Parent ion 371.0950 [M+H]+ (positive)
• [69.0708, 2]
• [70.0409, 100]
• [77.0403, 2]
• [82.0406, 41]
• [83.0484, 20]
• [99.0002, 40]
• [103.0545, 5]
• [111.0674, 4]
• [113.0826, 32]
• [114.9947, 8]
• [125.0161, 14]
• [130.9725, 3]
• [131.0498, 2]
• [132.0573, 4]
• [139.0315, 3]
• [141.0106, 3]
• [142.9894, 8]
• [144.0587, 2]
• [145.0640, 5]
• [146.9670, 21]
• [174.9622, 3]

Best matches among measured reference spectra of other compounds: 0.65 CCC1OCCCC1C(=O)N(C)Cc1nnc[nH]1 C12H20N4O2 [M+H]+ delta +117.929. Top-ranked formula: C15H19ClN4O3S. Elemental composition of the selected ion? C15H20ClN4O3S+. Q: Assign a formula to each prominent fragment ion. 146.9670 C5H4ClOS+; 113.0826 C4H9N4+; 99.0002 C5H4Cl+; 82.0406 C3H4N3+; 70.0409 C2H4N3+. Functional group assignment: sulfonamide; benzene ring; aryl chloride. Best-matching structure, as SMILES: CN(Cc1nnc[nH]1)S(=O)(=O)c1cc(Cl)ccc1OCCC1CC1. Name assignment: 5-chloro-2-(2-cyclopropylethoxy)-N-methyl-N-[(4H-1,2,4-triazol-3-yl)methyl]benzene-1-sulfonamide. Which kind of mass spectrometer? Bruker timsTOF Pro 2. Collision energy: 60 eV.
